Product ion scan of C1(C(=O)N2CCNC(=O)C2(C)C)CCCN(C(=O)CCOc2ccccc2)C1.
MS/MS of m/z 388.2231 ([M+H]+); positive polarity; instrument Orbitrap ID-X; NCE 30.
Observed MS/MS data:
84.0807 [47]; 112.0756 [100]; 130.0862 [6]; 138.0914 [5]; 166.0863 [48]; 232.1333 [37]; 240.1708 [5]; 260.1281 [66]
